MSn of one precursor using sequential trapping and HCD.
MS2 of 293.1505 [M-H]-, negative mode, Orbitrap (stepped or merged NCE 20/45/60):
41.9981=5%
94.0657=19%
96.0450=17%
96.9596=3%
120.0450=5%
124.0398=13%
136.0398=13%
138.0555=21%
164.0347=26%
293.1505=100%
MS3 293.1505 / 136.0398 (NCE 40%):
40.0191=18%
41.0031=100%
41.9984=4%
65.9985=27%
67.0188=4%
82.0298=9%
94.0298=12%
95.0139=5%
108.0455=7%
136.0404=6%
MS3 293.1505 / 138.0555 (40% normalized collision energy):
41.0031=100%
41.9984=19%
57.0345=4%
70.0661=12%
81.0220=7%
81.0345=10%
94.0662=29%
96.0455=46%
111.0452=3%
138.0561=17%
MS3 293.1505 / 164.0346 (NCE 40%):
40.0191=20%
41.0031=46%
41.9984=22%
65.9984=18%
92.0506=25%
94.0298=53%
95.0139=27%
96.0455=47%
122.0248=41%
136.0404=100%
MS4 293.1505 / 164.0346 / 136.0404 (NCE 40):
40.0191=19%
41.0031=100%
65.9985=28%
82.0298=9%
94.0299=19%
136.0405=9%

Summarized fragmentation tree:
C15H21N2O4-, minus C8H15NO2 gives C7H6NO2-
C15H21N2O4-, minus C8H13NO2 gives C7H8NO2-
C15H21N2O4-, minus C7H15NO gives C8H6NO3-, minus CO gives C7H6NO2-
{"formula": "C15H22N2O4", "smiles": "C1CC(CC)(NC(=O)Cn2c(C)cc(O)cc2=O)CCO1", "name": "N-(4-ethyloxan-4-yl)-2-(4-hydroxy-6-methyl-2-oxo-1,2-dihydropyridin-1-yl)acetamide"}
